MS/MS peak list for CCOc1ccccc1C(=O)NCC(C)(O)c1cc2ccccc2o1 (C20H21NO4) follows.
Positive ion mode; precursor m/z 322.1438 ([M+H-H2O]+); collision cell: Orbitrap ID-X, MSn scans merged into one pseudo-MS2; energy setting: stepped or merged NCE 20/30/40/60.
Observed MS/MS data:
51.0229(0.13) | 65.0385(0.69) | 77.0385(0.12) | 91.0541(0.09) | 93.0334(0.06) | 93.0697(0.11) | 95.0491(0.23) | 103.0540(0.16) | 106.0649(0.09) | 111.0440(0.07) | 121.0282(0.50) | 121.0646(0.55) | 131.0489(0.12) | 149.0593(1.00) | 322.1439(0.19)
